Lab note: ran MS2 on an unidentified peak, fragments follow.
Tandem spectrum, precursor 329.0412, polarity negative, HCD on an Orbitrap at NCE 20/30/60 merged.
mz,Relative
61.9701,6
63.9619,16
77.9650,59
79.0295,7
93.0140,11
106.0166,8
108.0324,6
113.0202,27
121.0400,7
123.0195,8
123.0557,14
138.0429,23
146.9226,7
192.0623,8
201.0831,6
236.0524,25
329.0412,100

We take [M-H]-, so the intact neutral weighs 329.0412 + 1.0073 = 330.0485 Da.
52 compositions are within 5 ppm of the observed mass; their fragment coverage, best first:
C13H12F2N2O4S -0.3 ppm, 97%
C9H17ClFN4O2PS +0.7 ppm, 88%
C8H13ClF2N6O2S +2.3 ppm, 87%
C16H11FN2O3S +3.1 ppm, 82%
C9H19N2O5PS2 +3.6 ppm, 79%
Of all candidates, C13H12F2N2O4S explains the product ions best (-0.3 ppm, RDBE 8).
Here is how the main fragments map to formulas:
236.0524 C12H8F2NO2-, loss of CH3NO2S
138.0429 C6H6N2O2-, loss of C7H5F2O2S
113.0202 C6H3F2-, loss of C7H8N2O4S
77.9650 NO2S-, loss of C13H11F2NO2
63.9619 O2S-, loss of C13H11F2N2O2
Bond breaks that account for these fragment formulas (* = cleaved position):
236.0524 *C=C(C(=O)OCc1cc(F)ccc1F)C(C)=N*
113.0202 *c1cc(F)ccc1F
Answer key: 2,5-DIFLUOROBENZYL 2,5-DIMETHYL-2H-1,2,6-THIADIAZINE-4-CARBOXYLATE 1,1-DIOXIDE (C13H12F2N2O4S); SMILES CC1=NS(=O)(=O)N(C)C=C1C(=O)OCc1cc(F)ccc1F
